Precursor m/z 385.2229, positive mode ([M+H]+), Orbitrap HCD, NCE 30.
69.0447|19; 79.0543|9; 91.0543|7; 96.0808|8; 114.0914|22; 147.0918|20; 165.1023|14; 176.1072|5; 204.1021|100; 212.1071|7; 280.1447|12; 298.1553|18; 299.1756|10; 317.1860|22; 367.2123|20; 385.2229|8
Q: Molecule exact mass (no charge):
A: 384.2161
Q: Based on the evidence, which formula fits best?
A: C21H28N4O3
Q: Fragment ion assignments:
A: 367.2123 C21H27N4O2+; 317.1860 C18H25N2O3+; 204.1021 C12H14NO2+; 147.0918 C9H11N2+; 114.0914 C6H12NO+
Q: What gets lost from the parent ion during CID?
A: H2O (water) to 367.2123
Q: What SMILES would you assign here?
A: O=C(c1ccc(CNC2CC(Cn3cccn3)CC2O)cc1)N1CCOCC1
